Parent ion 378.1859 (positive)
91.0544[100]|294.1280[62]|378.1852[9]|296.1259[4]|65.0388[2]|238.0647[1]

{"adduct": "[M+H]+", "neutral_mass": "377.1773", "formula": "C19H27N3O3S", "fragments": "294.1280 C14H20N3O2S+; 91.0544 C7H7+", "smiles": "CCC(C)n1cnc(S(=O)(=O)N(Cc2ccccc2)C(CO)C2CC2)c1", "instrument": "Bruker timsTOF Pro 2", "collision_energy": "20/40/60 eV combined", "ccs": "184.0"}
